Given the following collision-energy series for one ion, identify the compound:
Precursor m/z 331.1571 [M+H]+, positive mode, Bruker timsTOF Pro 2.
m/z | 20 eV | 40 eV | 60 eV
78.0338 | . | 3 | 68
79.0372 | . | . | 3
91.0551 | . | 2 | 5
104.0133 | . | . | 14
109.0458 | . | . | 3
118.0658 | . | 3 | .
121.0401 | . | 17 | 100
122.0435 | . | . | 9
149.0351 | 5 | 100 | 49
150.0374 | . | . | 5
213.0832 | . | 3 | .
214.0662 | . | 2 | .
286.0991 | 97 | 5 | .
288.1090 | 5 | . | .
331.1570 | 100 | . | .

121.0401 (C6H5N2O+) becomes the base peak at high energy, while 331.1570 (C17H20FN4O2+) holds that role at low energy.
1. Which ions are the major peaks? 286.0991 C15H13FN3O2+; 149.0351 C7H5N2O2+; 121.0401 C6H5N2O+; 104.0133 C6H2NO+; 78.0338 C5H4N+
2. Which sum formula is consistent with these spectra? C17H19FN4O2
3. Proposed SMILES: n1cc(C(=O)NCc2ccc(CN(C)C)c(F)c2)ccc1C(N)=O
